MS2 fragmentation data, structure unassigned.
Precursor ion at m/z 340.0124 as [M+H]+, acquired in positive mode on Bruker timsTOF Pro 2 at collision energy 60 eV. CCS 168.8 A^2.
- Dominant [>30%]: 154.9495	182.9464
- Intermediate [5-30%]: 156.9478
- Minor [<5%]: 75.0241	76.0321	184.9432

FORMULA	C13H14BrN3OS
SMILES	CC(C)(C)c1nsc(NC(=O)c2ccccc2Br)n1
